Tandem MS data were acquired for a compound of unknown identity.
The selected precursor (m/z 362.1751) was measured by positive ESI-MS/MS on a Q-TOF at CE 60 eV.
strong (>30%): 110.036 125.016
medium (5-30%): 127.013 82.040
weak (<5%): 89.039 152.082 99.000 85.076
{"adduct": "[M+H]+", "neutral_mass": "361.1669", "precursor_ion": "C18H25ClN5O+", "fragments": "125.016 C7H6Cl+, 110.036 C4H4N3O+, 82.040 C3H4N3+", "diagnostic_ions": "125.016 = chlorobenzyl", "formula": "C18H24ClN5O", "smiles": "n1(C(C)C)ccc(NC(=O)N2CCN(Cc3ccc(Cl)cc3)CC2)n1"}
